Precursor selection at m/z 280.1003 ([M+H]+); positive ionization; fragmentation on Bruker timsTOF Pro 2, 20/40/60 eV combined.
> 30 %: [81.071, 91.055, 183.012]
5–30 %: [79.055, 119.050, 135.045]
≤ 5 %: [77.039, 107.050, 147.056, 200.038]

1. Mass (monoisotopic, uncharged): 279.0929
2. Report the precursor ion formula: C14H18NO3S+
3. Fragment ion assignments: 183.012 C8H7O3S+, 119.050 C8H7O+, 91.055 C7H7+, 81.071 C6H9+, 79.055 C6H7+
4. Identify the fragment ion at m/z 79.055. C6H7+
5. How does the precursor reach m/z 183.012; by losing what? C6H11N
6. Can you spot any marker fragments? 91.055 = benzyl/tropylium, 77.039 = phenyl
7. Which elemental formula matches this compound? C14H17NO3S
8. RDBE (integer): 7
9. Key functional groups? sulfonamide; benzene ring
10. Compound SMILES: c1ccc(S(=O)(=O)NC2CC3CC3C2)c2c1CCO2
